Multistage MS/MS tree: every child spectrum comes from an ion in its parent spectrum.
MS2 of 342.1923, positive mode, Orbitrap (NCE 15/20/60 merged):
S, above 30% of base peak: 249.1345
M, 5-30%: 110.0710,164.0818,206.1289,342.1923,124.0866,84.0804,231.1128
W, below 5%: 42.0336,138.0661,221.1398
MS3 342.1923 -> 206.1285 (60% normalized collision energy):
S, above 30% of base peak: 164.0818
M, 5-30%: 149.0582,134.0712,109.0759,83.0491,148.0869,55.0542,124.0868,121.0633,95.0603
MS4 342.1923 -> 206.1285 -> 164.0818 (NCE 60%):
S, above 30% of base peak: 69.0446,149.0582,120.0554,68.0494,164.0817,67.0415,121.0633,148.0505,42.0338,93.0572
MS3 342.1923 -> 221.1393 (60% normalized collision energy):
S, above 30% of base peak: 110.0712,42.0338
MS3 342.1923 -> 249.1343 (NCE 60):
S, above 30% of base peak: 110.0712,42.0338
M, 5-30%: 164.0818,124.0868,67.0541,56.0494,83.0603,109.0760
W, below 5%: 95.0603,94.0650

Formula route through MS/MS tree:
C18H24N5O2+ -(C7H8N2O)-> C11H16N3O+ -(C3H6)-> C8H10N3O+
C18H24N5O2+ -(C7H7NO)-> C11H17N4O+
C18H24N5O2+ -(C6H7N)-> C12H17N4O2+
Q: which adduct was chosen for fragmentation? [M+H]+. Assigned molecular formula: C18H23N5O2. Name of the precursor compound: N3-methyl-N3-(1-methyl-1H-pyrazol-4-yl)-N1-phenylpiperidine-1,3-dicarboxamide. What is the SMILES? CN(C(=O)C1CCCN(C(=O)Nc2ccccc2)C1)c1cnn(C)c1.
